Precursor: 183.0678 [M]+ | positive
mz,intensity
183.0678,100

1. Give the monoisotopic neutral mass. 183.0684
2. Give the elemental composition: C12H9NO
3. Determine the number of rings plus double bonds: 9
4. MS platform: Orbitrap ID-X
5. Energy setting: NCE 15%
